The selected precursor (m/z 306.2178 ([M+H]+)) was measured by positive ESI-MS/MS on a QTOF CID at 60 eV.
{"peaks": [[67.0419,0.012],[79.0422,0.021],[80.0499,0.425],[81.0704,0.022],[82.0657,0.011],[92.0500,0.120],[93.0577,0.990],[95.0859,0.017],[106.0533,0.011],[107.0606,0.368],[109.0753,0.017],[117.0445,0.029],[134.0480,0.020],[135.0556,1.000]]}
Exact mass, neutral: 305.2103. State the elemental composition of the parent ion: C17H28N3O2+. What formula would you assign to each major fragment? 135.0556 C7H7N2O+, 107.0606 C6H7N2+, 93.0577 C6H7N+, 92.0500 C6H6N+, 80.0499 C5H6N+. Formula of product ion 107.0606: C6H7N2+. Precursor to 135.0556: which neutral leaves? C10H21NO. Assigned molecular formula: C17H27N3O2. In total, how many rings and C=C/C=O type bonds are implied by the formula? 6. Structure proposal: CC(C)(C)C1OCCCC1CNC(=O)NCc1ccncc1.
